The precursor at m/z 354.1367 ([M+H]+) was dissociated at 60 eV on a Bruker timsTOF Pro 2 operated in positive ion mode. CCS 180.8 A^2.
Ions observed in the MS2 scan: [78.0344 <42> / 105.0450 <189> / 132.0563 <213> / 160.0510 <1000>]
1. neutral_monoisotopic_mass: 353.1288
2. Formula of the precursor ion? C18H17FN5O2+
3. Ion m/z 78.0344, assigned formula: C5H4N+
4. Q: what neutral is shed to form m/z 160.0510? C10H11FN2O
5. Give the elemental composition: C18H16FN5O2
6. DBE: 13
7. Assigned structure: Cc1ccn2ncc(C(=O)NC3CCN(c4ccccc4F)C3=O)c2n1
8. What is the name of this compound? N-[1-(2-fluorophenyl)-2-oxopyrrolidin-3-yl]-5-methylpyrazolo[1,5-a]pyrimidine-3-carboxamide
